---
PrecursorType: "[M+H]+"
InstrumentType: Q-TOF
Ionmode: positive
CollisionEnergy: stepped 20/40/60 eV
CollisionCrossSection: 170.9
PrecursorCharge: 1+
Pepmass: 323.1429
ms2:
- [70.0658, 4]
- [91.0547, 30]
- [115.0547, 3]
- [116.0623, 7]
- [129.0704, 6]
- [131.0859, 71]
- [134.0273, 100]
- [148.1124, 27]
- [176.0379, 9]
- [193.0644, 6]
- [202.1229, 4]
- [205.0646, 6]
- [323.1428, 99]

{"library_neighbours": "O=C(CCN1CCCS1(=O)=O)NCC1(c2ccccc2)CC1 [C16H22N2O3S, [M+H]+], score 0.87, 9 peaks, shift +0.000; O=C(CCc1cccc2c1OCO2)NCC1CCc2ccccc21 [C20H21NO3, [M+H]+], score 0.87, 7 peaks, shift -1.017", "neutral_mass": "322.1351", "formula": "C16H22N2O3S", "diagnostic_ions": "91.0547 = benzyl/tropylium; 70.0658 = pyrrolinium (proline/pyrrolidine immonium)", "smiles": "C(CC(=O)N1CCCC1c1ccccc1)N1CCCS1(=O)=O"}
